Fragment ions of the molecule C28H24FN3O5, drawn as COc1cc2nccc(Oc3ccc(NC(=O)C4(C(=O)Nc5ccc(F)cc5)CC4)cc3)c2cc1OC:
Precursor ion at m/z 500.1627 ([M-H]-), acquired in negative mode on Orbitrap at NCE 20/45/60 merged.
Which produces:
500.1608 999 C28H23FN3O5-
178.0664 872
110.0406 838 C6H5FN-
295.1076 733 C17H15N2O3-
280.0842 207 C16H12N2O3-
363.1341 158 C21H19N2O4-
107.0371 95 C6H5NO-
307.0715 85 C17H11N2O4-
78.0344 82 C5H4N-
128.0500 82 C9H6N-
265.0612 80 C15H9N2O3-
174.0555 74 C10H8NO2-
